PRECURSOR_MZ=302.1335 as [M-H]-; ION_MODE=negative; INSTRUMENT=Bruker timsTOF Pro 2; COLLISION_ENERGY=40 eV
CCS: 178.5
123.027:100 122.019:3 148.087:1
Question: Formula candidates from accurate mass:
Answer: C16H21N3OS (+0.8 ppm), C13H22FN3O2S (-3.0 ppm), C9H18FN9S (+5.9 ppm), C8H17F4N7O (-7.6 ppm); 27 CHNOPSFCl formulas within 10 ppm
Question: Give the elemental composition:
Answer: C16H21N3OS
Question: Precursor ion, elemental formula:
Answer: C16H20N3OS-
Question: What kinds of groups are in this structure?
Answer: amide; thioether; benzene ring; pyrazole
Question: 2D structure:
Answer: C(CSc1ccc(C)cc1)NC(=O)c1cc(CCC)n[nH]1
